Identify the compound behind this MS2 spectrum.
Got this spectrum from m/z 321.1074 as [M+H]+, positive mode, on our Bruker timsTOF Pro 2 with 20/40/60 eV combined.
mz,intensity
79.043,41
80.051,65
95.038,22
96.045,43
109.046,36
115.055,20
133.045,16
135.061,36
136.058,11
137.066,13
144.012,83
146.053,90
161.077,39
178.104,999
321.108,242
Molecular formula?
C16H17FN2O2S
Structure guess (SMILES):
CC1CC(c2ccc(F)cc2)CN1S(=O)(=O)c1cccnc1
